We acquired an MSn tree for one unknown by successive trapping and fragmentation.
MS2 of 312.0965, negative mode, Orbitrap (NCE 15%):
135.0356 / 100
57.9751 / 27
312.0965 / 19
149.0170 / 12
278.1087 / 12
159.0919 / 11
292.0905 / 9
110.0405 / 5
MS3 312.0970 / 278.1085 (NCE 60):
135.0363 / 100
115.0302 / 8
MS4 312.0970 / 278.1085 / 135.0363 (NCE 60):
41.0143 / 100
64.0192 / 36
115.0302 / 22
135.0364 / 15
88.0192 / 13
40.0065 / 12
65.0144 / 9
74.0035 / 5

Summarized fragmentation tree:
C17H15FN3S-, minus H2S gives C17H13FN3-
{"adduct": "[M-H]-", "formula": "C17H16FN3S", "smiles": "Fc1ccccc1NC(=S)NCCc1c[nH]c2ccccc12", "name": "1-(2-fluorophenyl)-3-[2-(1H-indol-3-yl)ethyl]thiourea"}
